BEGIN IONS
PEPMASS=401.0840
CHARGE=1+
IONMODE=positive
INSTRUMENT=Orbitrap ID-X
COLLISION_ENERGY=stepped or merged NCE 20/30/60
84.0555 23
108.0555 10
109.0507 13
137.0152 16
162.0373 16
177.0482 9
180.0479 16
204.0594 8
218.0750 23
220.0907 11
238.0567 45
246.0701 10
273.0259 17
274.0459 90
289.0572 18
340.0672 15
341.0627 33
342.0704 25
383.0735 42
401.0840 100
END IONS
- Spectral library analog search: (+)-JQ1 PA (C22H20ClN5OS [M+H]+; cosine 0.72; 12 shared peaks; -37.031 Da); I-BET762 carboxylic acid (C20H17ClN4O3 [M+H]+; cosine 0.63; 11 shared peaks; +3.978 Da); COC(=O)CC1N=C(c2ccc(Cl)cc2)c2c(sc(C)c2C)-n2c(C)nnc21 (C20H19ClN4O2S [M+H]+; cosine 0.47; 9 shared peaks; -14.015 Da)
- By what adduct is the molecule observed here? [M+H]+
- Which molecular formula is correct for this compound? C19H17ClN4O2S
- Major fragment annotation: 383.0735 C19H16ClN4OS+, 341.0627 C17H14ClN4S+, 274.0459 C15H13ClNS+
- Anyone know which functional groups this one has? carboxylic acid, benzene ring, thiophene, aryl chloride
- Suggested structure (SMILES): n12c(C)nnc1C(CC(=O)O)N=C(c1ccc(Cl)cc1)c1c-2sc(C)c1C
